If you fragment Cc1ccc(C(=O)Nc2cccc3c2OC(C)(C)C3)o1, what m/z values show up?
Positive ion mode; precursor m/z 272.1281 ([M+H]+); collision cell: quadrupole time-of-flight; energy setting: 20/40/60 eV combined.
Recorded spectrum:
strong (>30%): 109.029 272.129
medium (5-30%): 254.118
weak (<5%): 148.040 190.087 212.072
